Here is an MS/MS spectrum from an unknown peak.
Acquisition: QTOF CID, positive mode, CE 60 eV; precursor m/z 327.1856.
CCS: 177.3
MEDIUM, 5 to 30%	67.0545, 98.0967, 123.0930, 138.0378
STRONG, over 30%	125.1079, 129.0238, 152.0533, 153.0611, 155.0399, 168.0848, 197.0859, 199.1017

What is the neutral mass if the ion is [M+H]+? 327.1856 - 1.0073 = 326.1783 Da.
For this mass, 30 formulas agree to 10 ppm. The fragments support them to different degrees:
C15H26N4O2S +2.1 ppm, 87%
C10H24F2N8S -9.0 ppm, 68%
C13H25F3N4S +9.6 ppm, 68%
C12H22N8O3 -9.7 ppm, 47%
Fragment-based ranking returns C15H26N4O2S; error = +2.1 ppm, RDBE = 5.
Assign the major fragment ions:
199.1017 C8H15N4S+, loss of C7H12O2
197.0859 C8H13N4S+, loss of C7H14O2
155.0399 C5H7N4S+, loss of C10H20O2
129.0238 C3H5N4S+, loss of C12H22O2
98.0967 C6H12N+, loss of C9H15N3O2S
67.0545 C5H7+, loss of C10H20N4O2S
Identification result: 2-{[5-(4-methylpiperidin-1-yl)-4-[(oxolan-2-yl)methyl]-4H-1,2,4-triazol-3-yl]sulfanyl}ethan-1-ol (C15H26N4O2S) with SMILES CC1CCN(c2nnc(SCCO)n2CC2CCCO2)CC1.
